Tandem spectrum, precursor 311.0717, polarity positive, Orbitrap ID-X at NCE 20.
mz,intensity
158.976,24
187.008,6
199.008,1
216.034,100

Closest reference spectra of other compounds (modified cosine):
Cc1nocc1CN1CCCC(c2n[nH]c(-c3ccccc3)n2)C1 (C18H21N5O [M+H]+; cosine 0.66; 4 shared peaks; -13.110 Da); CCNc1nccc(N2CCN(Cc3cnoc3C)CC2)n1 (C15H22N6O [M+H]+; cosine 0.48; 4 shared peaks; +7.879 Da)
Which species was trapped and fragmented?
[M+H]+
What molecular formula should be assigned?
C15H16Cl2N2O
Major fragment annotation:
216.034 C10H12Cl2N+; 187.008 C9H9Cl2+; 158.976 C7H5Cl2+
Structure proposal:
CC(CNCc1ccc(Cl)c(Cl)c1)Oc1ccccn1
